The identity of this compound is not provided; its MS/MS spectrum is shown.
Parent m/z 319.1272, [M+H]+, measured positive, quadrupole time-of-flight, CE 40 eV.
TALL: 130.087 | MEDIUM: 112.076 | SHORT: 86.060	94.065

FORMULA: C14H17F3N2O3
SMILES: CC(C(=O)Nc1ccccc1C(F)(F)F)N1CC(O)C(O)C1
